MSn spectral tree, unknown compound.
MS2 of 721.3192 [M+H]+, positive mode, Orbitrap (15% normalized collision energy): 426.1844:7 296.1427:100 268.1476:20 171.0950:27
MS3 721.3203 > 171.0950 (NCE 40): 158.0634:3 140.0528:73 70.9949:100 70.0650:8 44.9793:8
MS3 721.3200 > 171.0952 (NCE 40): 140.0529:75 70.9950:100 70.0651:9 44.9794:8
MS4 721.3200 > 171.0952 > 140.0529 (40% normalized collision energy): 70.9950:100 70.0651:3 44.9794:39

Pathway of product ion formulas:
C37H49N6O5S2+ -(C29H34N4O5S)-> C8H15N2S+ -(CH5N)-> C7H10NS+
1. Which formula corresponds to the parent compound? C37H48N6O5S2
2. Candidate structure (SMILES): CC(C)c1nc(CN(C)C(=O)NC(C(=O)NC(Cc2ccccc2)CC(O)C(Cc2ccccc2)NC(=O)OCc2cncs2)C(C)C)cs1
3. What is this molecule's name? ritonavir
